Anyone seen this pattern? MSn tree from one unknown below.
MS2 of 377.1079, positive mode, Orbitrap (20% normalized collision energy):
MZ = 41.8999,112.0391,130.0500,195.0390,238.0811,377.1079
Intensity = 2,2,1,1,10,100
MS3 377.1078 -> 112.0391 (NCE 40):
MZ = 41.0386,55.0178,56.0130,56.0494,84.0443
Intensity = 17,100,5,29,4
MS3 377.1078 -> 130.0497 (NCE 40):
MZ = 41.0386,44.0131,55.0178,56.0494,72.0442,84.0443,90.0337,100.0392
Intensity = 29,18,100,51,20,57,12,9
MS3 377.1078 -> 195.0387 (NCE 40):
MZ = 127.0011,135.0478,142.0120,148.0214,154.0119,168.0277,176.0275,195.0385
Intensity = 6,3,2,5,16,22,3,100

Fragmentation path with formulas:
C17H18FN4O3S+ -(C12H12FN3OS)-> C5H6NO2+
C17H18FN4O3S+ -(C8H10N2O3)-> C9H8FN2S+
What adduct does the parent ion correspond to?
[M+H]+
State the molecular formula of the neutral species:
C17H17FN4O3S
Enter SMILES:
O=C(CN1C(=O)CCC1=O)N1CCN(c2nc3c(F)cccc3s2)CC1
